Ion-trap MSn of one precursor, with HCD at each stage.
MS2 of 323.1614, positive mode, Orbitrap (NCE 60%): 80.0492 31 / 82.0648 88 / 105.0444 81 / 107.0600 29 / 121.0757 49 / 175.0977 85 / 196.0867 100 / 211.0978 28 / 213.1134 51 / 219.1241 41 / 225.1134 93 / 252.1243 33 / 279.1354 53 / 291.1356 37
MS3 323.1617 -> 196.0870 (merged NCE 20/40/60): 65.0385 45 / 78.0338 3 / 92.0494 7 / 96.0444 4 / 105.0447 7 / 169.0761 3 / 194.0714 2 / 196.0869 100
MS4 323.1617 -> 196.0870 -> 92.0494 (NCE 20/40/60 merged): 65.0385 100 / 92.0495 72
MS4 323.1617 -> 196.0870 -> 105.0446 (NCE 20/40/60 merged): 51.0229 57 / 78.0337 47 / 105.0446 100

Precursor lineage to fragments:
C17H19N6O+ -(C5H9N3O)-> C12H10N3+
Question: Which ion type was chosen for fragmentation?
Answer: [M+H]+
Question: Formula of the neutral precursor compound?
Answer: C17H18N6O
Question: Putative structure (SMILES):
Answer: OCCn1cc(Nc2nc(-c3cccnc3)nc3c2CCC3)cn1
